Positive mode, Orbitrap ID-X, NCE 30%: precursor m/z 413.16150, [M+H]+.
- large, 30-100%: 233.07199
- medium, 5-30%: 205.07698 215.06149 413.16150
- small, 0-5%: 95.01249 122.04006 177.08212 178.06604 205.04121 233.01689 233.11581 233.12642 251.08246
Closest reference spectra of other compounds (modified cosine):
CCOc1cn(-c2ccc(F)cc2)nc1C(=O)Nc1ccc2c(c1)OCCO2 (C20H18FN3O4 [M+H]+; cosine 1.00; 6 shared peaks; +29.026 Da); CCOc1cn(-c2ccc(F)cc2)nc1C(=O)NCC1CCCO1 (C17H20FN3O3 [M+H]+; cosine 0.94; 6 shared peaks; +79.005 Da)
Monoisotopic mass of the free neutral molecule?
412.1547
Which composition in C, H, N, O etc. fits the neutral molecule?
C21H21FN4O4
Precursor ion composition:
C21H22FN4O4+
Which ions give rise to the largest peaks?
233.07199 C12H10FN2O2+; 215.06149 C12H8FN2O+; 205.07698 C11H10FN2O+
Proposed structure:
CCOc1cn(-c2ccc(F)cc2)nc1C(=O)N1CCN(C(=O)c2ccco2)CC1
